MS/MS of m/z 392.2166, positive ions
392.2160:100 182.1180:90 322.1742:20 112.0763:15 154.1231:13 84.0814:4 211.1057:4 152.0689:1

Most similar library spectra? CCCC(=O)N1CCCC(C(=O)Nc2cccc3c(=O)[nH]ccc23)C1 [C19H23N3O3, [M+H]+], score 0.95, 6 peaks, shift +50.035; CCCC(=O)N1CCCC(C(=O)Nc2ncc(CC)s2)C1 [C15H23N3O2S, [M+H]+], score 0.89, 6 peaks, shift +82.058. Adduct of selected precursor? [M+H]+. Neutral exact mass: 391.2083. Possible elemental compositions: C18H28F3N3O3 (+2.7 ppm), C16H30F5N3S (+3.2 ppm), C14H27F2N9S (+3.8 ppm), C19H35FNO2PS (-4.3 ppm), C11H31F2N9S2 (-4.8 ppm); 61 CHNOPSFCl formulas within 10 ppm. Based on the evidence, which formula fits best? C18H28F3N3O3. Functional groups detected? amide, piperidine, trifluoromethyl. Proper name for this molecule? N-[1-(1-butanoylpiperidine-3-carbonyl)-6-(trifluoromethyl)piperidin-3-yl]acetamide. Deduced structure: CCCC(=O)N1CCCC(C(=O)N2CC(NC(C)=O)CCC2C(F)(F)F)C1. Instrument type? Bruker timsTOF Pro 2. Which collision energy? 20 eV. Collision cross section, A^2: 189.0.
